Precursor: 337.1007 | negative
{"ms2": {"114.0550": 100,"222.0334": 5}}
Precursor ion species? [M-H]-
Molecular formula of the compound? C16H16F2N2O4
What's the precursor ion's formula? C16H15F2N2O4-
Fragmentation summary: 114.0550 C5H8NO2-
Canonical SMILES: O=C(O)C1CCCN1C(=O)C1CCN(c2ccc(F)c(F)c2)C1=O
MS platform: Bruker timsTOF Pro 2
Which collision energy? 40 eV
CCS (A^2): 191.0
